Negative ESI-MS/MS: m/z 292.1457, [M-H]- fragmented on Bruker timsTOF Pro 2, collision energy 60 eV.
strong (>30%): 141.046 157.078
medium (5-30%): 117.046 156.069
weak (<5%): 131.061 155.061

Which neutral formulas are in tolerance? C18H19N3O (+0.6 ppm), C12H21F2N3O3 (-7.2 ppm), C12H24ClN3O3 (+8.0 ppm), C11H24N3O4P (+8.6 ppm); 16 CHNOPSFCl formulas within 10 ppm. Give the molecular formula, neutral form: C18H19N3O. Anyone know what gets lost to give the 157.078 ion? C8H9NO. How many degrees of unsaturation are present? 11. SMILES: Cc1ccccc1C(=O)NC(C)(C)c1nc2ccccc2[nH]1.
